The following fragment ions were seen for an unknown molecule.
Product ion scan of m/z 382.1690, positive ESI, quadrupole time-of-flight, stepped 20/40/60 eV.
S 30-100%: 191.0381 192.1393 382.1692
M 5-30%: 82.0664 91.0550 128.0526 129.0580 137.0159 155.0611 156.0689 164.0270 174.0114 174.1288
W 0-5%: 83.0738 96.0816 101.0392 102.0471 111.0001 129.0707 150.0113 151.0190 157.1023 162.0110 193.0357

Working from [M+H]+: M = 382.1690 - 1.0073 = 381.1617 Da.
Elemental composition C22H24ClN3O (+2.4 ppm, RDBE 12), picked from 75 formulas within 10 ppm.
Going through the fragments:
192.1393 C12H18NO+, loss of C10H7ClN2
191.0381 C10H8ClN2+, loss of C12H17NO
174.1288 C12H16N+, loss of C10H9ClN2O
156.0689 C10H8N2+, loss of C12H17ClNO
91.0550 C7H7+, loss of C15H18ClN3O
Interpreted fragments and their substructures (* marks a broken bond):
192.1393 *N1CCCC(CO)(c2ccccc2)C1
191.0381 *Cc1c[nH]nc1-c1cccc(Cl)c1
156.0689 *Cc1c[nH]nc1-c1cccc(*)c1
Match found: C22H24ClN3O / OCC1(c2ccccc2)CCCN(Cc2c[nH]nc2-c2cccc(Cl)c2)C1
